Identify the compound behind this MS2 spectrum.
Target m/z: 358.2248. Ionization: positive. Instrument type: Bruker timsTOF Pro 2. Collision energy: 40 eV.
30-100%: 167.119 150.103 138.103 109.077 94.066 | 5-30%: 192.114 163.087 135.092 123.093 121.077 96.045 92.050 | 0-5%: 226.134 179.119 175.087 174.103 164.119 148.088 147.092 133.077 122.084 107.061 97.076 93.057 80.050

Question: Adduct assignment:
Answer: [M+H]+
Question: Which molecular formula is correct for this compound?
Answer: C19H27N5O2
Question: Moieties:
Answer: amide; methoxy; secondary amine; pyridine; pyrrolidine; pyrazole
Question: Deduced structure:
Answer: C1NCC(C(=O)N(CCOC)Cc2cccnc2)C1c1cnn(C)c1C
Question: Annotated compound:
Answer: (3R,4S)-4-(1,5-dimethyl-1H-pyrazol-4-yl)-N-(2-methoxyethyl)-N-[(pyridin-3-yl)methyl]pyrrolidine-3-carboxamide
